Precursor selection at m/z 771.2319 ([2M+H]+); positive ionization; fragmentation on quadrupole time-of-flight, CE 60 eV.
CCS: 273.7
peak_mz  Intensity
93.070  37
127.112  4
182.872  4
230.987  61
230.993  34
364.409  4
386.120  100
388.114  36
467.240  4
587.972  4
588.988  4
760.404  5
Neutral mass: 385.1115
Which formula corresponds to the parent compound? C18H24ClNO4S
PRECURSOR_FORMULA: C36H49Cl2N2O8S2+
Main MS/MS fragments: 230.987 C9H8ClO3S+; 127.112 C8H15O+; 93.070 C7H9+
Calc. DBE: 7
Which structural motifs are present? amide, sulfone, benzene ring, pyrrolidine, aryl chloride
What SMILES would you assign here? CCOC1CC2(CCN(C(=O)c3cc(S(=O)(=O)CC)ccc3Cl)C2)C1
